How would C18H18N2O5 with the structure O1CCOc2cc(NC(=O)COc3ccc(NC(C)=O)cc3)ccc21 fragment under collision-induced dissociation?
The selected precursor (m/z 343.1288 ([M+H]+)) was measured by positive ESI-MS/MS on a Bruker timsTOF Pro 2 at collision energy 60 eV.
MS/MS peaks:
>30%:
77.0387 [C6H5+],95.0368 [C5H5NO+],108.0447 [C6H6NO+],123.0443 [C7H7O2+],149.0604 [C9H9O2+]
5-30%:
80.0495 [C5H6N+],94.0653 [C6H8N+],109.0521 [C6H7NO+],136.0394 [C7H6NO2+],151.0631 [C8H9NO2+],164.0710 [C9H10NO2+],192.0657 [C10H10NO3+]
